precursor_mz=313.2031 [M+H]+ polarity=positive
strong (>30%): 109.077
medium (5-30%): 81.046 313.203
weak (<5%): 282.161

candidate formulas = C18H24N4O (+2.6 ppm), C8H25FN10S (-3.3 ppm), C8H22F2N10O (+3.9 ppm), C18H32S2 (+4.1 ppm), C12H29ClN4O3 (+9.6 ppm); 19 CHNOPSFCl formulas within 10 ppm
formula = C18H24N4O
fragments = 109.077 C6H9N2+; 81.046 C4H5N2+
smiles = O=C1CC(CNCc2ccnn2CC)C(c2ccccc2)N1C
instrument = Bruker timsTOF Pro 2
collision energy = 20 eV
ccs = 173.1
